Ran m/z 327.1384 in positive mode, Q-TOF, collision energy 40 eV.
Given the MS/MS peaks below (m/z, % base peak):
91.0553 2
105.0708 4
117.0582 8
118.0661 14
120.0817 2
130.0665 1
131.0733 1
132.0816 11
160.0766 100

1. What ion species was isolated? [M+H]+
2. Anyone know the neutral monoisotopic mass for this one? 326.1300
3. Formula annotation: C15H22N2O4S
4. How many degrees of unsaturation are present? 6
5. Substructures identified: amide, sulfonamide, benzene ring
6. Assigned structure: CCOCC(=O)Nc1ccc(C)c(S(=O)(=O)NC2CC2)c1C
